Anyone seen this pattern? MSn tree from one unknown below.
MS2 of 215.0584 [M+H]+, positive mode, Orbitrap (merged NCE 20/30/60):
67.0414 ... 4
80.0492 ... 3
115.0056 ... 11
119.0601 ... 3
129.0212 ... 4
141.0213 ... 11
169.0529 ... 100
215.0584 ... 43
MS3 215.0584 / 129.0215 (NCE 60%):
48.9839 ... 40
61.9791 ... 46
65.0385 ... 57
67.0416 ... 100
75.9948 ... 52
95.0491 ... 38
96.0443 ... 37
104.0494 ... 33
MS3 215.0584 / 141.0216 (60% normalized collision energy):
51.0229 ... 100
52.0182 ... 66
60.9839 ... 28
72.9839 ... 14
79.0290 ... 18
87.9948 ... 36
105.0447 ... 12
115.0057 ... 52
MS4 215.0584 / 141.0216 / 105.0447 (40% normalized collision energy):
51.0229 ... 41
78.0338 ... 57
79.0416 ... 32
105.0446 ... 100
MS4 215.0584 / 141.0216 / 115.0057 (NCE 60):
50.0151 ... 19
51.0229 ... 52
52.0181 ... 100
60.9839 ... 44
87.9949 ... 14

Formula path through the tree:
C9H12ClN2O2+, minus C4H6O2 gives C5H6ClN2+
C9H12ClN2O2+, minus C3H6O2 gives C6H6ClN2+, minus ClH gives C6H5N2+
C9H12ClN2O2+, minus C3H6O2 gives C6H6ClN2+, minus C2H2 gives C4H4ClN2+
- Proposed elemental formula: C9H11ClN2O2
- Proposed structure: CC(C(=O)O)n1cc(Cl)c(C2CC2)n1
- What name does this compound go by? 2-(4-chloro-3-cyclopropyl-1H-pyrazol-1-yl)propanoic acid
